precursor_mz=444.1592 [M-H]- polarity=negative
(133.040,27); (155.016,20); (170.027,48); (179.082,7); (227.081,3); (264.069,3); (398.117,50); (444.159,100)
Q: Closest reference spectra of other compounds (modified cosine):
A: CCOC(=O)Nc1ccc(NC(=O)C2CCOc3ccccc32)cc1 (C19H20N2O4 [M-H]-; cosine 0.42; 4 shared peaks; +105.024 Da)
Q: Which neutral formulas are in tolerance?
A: C11H27ClF3N7O6 (+0.3 ppm), C22H27N3O5S (-1.5 ppm), C14H29ClFN7O4S (-2.1 ppm), C19H28ClF4NO4 (+4.9 ppm); 96 CHNOPSFCl formulas within 5 ppm
Q: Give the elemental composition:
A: C22H27N3O5S
Q: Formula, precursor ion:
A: C22H26N3O5S-
Q: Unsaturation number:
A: 11
Q: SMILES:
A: CCOC(=O)Nc1ccc(NC(=O)C2CCN(S(=O)(=O)c3ccc(C)cc3)CC2)cc1
Q: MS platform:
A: Orbitrap ID-X
Q: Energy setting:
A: 20% (normalized)
